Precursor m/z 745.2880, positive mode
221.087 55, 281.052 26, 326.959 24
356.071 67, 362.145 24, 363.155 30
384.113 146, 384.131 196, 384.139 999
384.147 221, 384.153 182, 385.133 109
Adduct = [2M+Na]+
Formula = C20H21F2NO3
Precursor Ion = C40H42F4N2NaO6+
Instrument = Bruker timsTOF Pro 2
Collision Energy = 60 eV
Ccs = 252.5
